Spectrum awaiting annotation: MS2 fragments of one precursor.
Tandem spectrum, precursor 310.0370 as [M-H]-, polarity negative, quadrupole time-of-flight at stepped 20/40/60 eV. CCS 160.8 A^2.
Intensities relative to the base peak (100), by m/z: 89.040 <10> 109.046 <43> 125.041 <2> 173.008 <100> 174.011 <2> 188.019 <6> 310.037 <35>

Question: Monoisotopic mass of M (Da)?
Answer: 311.0439
Question: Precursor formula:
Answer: C11H11F3NO4S-
Question: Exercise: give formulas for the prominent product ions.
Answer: 188.019 C7H7FNO2S-, 109.046 C7H6F-, 89.040 C7H5-
Question: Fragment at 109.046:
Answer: C7H6F-
Question: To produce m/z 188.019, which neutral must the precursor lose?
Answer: C4H4F2O2
Question: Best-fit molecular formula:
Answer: C11H12F3NO4S
Question: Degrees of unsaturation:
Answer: 5
Question: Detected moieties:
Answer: carboxylic acid, sulfonamide, benzene ring, aryl fluoride
Question: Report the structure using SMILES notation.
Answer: Cc1ccc(S(=O)(=O)NC(CC(F)F)C(=O)O)cc1F
